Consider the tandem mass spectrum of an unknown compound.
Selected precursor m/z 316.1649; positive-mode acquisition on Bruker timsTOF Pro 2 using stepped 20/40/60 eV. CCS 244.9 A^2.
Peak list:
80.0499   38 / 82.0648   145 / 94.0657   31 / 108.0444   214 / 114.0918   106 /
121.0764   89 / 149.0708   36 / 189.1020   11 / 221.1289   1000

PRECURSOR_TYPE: [M+H]+. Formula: C17H21N3O3. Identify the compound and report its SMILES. COC1CC(COc2cccnc2)N(C(=O)c2[nH]ccc2C)C1.
